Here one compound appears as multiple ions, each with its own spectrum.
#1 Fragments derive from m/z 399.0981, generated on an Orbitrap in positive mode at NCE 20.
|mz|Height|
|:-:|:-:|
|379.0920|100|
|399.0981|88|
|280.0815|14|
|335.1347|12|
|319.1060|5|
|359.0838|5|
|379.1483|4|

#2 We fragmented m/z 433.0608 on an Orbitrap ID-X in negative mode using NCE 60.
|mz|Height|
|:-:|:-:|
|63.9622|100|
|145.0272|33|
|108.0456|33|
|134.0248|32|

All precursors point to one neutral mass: 398.0908 from 399.0981 as [M+H]+, 398.0914 from 433.0608 as [M+Cl]-.
{"formula": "C18H17F3N2O3S", "fragments": "from the [M+Cl]- precursor, 145.0272 C7H4F3-, 63.9622 O2S-", "smiles": "O=C(Nc1ccc(N2CCCCS2(=O)=O)cc1)c1ccccc1C(F)(F)F"}
